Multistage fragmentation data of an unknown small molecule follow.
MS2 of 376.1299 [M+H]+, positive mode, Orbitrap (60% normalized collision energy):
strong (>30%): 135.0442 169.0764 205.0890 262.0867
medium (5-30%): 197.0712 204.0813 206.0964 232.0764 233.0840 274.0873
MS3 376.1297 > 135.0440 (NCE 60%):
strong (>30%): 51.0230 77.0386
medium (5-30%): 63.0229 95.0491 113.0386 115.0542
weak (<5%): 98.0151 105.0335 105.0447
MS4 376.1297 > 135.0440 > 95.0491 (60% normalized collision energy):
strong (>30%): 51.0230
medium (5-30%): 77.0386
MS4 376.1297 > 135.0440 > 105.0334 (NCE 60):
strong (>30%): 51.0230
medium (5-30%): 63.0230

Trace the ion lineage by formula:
C21H18N3O4+ -(C13H11N3O2)-> C8H7O2+ -(C2O)-> C6H7O+
C21H18N3O4+ -(C13H11N3O2)-> C8H7O2+ -(CH2O)-> C7H5O+
Formula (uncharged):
C21H17N3O4
Compound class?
Organoheterocyclic compounds > Indoles and derivatives > Pyridoindoles
Tentative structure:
c1ccc2c3c([nH]c2c1)C(c1ccc2c(c1)OCO2)N1C(=O)CNC(=O)C1C3
Which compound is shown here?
Nortadalafil
